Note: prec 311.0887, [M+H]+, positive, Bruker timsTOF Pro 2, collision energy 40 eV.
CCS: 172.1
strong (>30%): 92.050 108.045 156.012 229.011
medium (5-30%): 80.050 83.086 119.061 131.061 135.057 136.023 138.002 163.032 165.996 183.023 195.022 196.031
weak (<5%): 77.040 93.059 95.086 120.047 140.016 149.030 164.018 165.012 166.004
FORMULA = C14H18N2O2S2
SMILES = O=S1(=O)NC(CSC2CCCCC2)=Nc2ccccc21
